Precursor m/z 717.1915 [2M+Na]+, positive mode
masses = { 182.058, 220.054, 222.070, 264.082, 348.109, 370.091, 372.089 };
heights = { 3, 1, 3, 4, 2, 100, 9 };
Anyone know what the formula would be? C15H19F2NO4S. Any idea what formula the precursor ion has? C30H38F4N2NaO8S2+. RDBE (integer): 6. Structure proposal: CC(C)S(=O)(=O)CC(=O)N1CCCc2cccc(OC(F)F)c21. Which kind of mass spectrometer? Bruker timsTOF Pro 2. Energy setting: stepped 20/40/60 eV. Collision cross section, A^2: 256.0.
